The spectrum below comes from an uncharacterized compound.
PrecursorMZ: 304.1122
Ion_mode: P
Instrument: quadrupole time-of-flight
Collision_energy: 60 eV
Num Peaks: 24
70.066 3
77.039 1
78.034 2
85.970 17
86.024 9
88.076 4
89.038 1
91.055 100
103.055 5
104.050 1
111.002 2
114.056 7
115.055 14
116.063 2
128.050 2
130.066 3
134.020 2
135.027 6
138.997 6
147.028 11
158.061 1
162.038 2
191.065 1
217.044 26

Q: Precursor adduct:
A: [M+H]+
Q: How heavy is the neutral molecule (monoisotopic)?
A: 303.1041
Q: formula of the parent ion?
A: C15H18N3O2S+
Q: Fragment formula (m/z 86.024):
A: C3H4NO2+
Q: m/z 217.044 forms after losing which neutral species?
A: C4H9NO
Q: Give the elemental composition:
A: C15H17N3O2S
Q: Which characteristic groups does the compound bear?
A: alcohol; urea; benzene ring; pyrrolidine; thiazole
Q: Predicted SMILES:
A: O=C(Nc1ncc(Cc2ccccc2)s1)N1CCC(O)C1
